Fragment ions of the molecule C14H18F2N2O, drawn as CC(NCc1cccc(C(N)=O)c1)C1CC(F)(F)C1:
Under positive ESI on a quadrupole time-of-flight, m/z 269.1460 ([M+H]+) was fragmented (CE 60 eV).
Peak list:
**strong** 77.039 / 79.055 / 106.066 / 134.061
**medium** 78.034 / 79.042 / 80.050 / 89.039 / 91.055 / 104.050 / 105.058 / 116.050
